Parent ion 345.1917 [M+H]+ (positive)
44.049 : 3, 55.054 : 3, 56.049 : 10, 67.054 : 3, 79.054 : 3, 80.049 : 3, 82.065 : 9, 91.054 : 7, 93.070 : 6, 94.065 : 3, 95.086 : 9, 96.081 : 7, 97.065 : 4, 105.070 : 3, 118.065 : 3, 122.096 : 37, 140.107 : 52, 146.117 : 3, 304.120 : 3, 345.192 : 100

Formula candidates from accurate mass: C14H29FO8 (-0.6 ppm), C18H24N4O3 (-1.2 ppm), C11H24N10OS (-3.2 ppm); 23 CHNOPSFCl formulas within 5 ppm. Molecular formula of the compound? C18H24N4O3. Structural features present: amide; imide; secondary amine; urea; benzene ring; piperidine. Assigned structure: CC1(c2cccc(NC(=O)CCC3CCNCC3)c2)NC(=O)NC1=O. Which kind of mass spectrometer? Orbitrap ID-X. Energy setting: stepped or merged NCE 20/45/60.
